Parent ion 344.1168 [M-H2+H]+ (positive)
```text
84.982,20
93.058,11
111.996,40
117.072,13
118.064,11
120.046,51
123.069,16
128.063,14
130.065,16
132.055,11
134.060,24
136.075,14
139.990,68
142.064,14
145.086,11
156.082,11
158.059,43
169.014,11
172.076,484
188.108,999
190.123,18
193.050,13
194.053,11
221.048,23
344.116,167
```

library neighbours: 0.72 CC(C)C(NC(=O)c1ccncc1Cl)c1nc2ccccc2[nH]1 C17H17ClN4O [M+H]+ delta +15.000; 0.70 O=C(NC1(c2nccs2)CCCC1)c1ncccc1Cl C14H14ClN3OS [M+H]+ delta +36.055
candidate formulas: C11H19F4N5OS (+1.5 ppm), C18H20ClN3O2 (+2.2 ppm), C16H19N5O2S (-2.2 ppm), C10H25Cl2N7S (-5.1 ppm), C23H20ClN (-9.4 ppm); 65 CHNOPSFCl formulas within 10 ppm
formula: C18H20ClN3O2
smiles: c1(N2CCC(CNC(=O)c3ccncc3Cl)C2)ccccc1OC
instrument: Bruker timsTOF Pro 2
collision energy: stepped 20/40/60 eV
ccs: 177.8
